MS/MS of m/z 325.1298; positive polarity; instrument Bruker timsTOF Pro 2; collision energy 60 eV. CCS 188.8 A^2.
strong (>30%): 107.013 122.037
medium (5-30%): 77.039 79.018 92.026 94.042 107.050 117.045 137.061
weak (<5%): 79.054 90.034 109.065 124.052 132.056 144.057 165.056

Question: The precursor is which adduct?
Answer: [M+H]+
Question: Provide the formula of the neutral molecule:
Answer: C17H16N4O3
Question: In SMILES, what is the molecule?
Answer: COc1cc(OC)cc(C(=O)Nc2cccc(-c3nnc[nH]3)c2)c1
